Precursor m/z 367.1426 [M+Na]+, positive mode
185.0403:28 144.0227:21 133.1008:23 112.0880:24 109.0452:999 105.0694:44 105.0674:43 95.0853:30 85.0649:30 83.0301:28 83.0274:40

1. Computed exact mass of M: 344.1536
2. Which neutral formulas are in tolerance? C19H21FN2O3 (-0.7 ppm), C19H24ClF3 (+4.4 ppm), C13H26ClFN2O5 (+5.7 ppm), C9H25ClN8O2S (+7.0 ppm), C12H24N8S2 (-9.2 ppm); 63 CHNOPSFCl formulas within 10 ppm
3. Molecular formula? C19H21FN2O3
4. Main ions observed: 109.0452 C7H6F+, 85.0649 C5H9O+
5. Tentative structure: O=C(c1cc(C2CC2)on1)N(Cc1ccc(F)cc1)C1CCOCC1
6. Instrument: Bruker timsTOF Pro 2
7. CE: 40 eV
8. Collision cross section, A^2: 197.4
